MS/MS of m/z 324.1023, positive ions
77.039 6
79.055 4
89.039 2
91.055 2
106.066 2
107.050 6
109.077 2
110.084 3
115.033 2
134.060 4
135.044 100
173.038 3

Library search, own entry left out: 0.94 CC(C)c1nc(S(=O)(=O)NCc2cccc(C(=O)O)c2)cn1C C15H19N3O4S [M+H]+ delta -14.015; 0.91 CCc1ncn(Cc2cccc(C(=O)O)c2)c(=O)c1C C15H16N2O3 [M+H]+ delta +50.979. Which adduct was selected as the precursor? [M+H]+. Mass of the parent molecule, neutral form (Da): 323.0940. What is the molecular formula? C14H17N3O4S. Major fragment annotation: 135.044 C8H7O2+; 134.060 C8H8NO+; 110.084 C6H10N2+; 107.050 C7H7O+; 79.055 C6H7+; 77.039 C6H5+. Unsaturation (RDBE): 8. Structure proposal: CCn1cc(S(=O)(=O)NCc2cccc(C(=O)O)c2)nc1C. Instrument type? Bruker timsTOF Pro 2. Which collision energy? 40 eV. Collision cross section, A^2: 168.1.
